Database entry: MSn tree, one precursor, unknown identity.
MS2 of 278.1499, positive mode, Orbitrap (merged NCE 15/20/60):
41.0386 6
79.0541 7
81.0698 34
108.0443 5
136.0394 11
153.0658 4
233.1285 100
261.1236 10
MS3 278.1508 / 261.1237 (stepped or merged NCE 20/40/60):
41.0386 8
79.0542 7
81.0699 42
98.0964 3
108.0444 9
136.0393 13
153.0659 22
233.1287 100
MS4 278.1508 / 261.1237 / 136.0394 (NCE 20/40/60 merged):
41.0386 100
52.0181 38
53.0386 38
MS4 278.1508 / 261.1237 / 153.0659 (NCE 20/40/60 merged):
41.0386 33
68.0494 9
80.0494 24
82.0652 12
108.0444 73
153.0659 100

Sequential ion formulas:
C14H20N3O3+, minus H3N gives C14H17N2O3+, minus C7H11NO gives C7H6NO2+
C14H20N3O3+, minus H3N gives C14H17N2O3+, minus C7H8O gives C7H9N2O2+
adduct	[M+H]+
formula	C14H19N3O3
smiles	NC(=O)C1(NC(=O)c2cc(C3CC3)no2)CCCCC1
